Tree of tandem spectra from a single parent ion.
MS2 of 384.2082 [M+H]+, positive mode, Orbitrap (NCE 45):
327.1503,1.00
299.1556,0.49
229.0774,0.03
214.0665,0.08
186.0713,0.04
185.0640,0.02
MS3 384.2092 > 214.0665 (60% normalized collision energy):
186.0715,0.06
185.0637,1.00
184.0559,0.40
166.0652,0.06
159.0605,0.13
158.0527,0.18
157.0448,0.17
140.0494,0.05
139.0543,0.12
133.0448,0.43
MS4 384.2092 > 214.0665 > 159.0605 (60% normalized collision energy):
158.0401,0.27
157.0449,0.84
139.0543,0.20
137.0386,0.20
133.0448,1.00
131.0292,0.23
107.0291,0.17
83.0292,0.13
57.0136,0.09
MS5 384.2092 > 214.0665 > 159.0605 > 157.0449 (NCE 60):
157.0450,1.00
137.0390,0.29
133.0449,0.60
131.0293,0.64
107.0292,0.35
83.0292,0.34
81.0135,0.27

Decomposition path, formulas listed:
C22H27FN3O2+ -(C9H18N2O)-> C13H9FNO+ -(C2HNO)-> C11H8F+ -(H2)-> C11H6F+
Q: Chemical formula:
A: C22H26FN3O2
Q: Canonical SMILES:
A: Cc1c(F)cc(C(=O)NC2CC2)cc1-c1ccc(C(=O)NCC(C)(C)C)cn1
Q: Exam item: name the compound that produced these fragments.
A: Losmapimod
